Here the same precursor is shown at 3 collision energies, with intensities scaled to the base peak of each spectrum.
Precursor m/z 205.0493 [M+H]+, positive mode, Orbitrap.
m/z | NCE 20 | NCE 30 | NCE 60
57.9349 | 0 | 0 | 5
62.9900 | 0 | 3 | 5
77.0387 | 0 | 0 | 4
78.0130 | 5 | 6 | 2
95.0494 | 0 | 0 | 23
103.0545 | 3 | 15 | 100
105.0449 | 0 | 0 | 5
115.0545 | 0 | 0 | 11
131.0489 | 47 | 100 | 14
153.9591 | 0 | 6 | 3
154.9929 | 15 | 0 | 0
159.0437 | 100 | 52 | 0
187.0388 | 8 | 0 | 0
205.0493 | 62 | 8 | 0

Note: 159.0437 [C10H7O2+] is the top peak at low CE, replaced by 103.0545 [C8H7+] once the energy is high.
{"fragments": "159.0437 C10H7O2+; 131.0489 C9H7O+; 115.0545 C9H7+; 103.0545 C8H7+", "formula": "C11H8O4", "smiles": "Cc1c(C(=O)O)oc(=O)c2ccccc12"}
